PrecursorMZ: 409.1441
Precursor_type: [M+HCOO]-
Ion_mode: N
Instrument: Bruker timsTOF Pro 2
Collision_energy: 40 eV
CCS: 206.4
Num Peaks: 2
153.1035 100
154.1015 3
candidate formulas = C18H24N2O4S (+0.6 ppm), C18H27ClF2OS (+5.4 ppm), C8H23ClF2N10S (-7.0 ppm); 89 CHNOPSFCl formulas within 10 ppm
formula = C18H24N2O4S
fragments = 153.1035 C8H13N2O-
smiles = NC(=O)C1C2CCCC2CN1S(=O)(=O)CCc1ccc2c(c1)CCO2
